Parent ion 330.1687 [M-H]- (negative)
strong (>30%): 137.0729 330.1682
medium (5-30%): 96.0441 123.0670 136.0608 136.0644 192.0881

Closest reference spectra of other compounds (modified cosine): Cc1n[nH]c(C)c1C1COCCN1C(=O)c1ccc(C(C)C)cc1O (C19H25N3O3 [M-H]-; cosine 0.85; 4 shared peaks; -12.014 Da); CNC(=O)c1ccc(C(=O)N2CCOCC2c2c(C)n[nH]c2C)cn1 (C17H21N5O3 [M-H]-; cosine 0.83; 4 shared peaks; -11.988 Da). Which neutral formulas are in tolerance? C15H21N7O2 (+0.9 ppm), C12H22FN7O3 (-2.5 ppm), C12H25ClF3N5 (+2.8 ppm), C12H25N7O2S (-9.3 ppm); 31 CHNOPSFCl formulas within 10 ppm. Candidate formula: C15H21N7O2. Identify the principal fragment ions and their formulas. 192.0881 C8H10N5O-, 137.0729 C7H9N2O-, 123.0670 C5H7N4-. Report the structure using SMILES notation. Cc1n[nH]c(C)c1C1COCCN1C(=O)c1nc2n(n1)CCCN2. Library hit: 3-(3,5-dimethyl-1H-pyrazol-4-yl)-4-{4H,5H,6H,7H-[1,2,4]triazolo[1,5-a]pyrimidine-2-carbonyl}morpholine. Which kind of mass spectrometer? Bruker timsTOF Pro 2. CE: 20/40/60 eV combined. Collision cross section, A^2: 170.2.
